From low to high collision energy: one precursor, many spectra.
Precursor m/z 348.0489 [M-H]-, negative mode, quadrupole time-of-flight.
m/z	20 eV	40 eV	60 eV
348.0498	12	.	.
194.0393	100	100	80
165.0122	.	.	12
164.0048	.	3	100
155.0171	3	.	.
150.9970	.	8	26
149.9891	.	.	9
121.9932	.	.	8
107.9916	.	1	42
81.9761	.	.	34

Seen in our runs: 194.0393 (C8H8N3OS-) tops the low-energy scan, 164.0048 (C7H4N2OS-) tops the high-energy scan.
{"fragments": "194.0393 C8H8N3OS-, 165.0122 C7H5N2OS-, 164.0048 C7H4N2OS-, 150.9970 C6H3N2OS-", "formula": "C15H15N3O3S2", "smiles": "CN(Cc1nc2ccsc2c(=O)[nH]1)S(=O)(=O)Cc1ccccc1"}
